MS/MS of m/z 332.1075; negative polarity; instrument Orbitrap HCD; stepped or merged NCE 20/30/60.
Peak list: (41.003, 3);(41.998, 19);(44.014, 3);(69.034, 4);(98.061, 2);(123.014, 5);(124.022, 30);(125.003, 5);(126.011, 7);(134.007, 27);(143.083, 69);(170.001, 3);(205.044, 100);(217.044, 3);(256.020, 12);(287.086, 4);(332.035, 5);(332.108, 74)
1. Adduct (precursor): [M-H]-
2. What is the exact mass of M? 333.1147
3. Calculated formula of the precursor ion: C16H18N3O3S-
4. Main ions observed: 287.086 C15H15N2O2S-; 205.044 C10H9N2OS-; 143.083 C6H11N2O2-; 134.007 C7H4NS-; 69.034 C4H5O-; 41.998 CNO-; 41.003 C2HO-
5. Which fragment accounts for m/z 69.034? C4H5O-
6. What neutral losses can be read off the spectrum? CH3NO (formamide (or NH3 + CO)) to 287.086
7. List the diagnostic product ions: 41.998 = cyanate
8. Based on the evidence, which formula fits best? C16H19N3O3S
9. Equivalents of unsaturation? 9
10. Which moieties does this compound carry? amide, alcohol, benzene ring, piperidine, thiazole
11. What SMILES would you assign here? NC(=O)C1(O)CCN(C(=O)CCc2nc3ccccc3s2)CC1
